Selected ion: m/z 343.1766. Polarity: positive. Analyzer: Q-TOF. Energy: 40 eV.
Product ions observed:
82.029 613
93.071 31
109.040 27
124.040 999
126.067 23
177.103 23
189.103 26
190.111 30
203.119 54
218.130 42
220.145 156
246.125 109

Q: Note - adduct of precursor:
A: [M+H]+
Q: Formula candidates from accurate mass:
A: C18H22N4O3 (+0.4 ppm), C18H30O2S2 (+1.8 ppm), C15H23FN4O4 (-3.0 ppm), C18H25ClF2N2 (+5.5 ppm), C15H32ClO4P (-9.8 ppm); 48 CHNOPSFCl formulas within 10 ppm
Q: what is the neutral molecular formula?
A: C18H22N4O3
Q: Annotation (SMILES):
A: Cc1noc(C)c1C(=O)N1CC2CCCC2(c2nnc(C3CC3)o2)C1
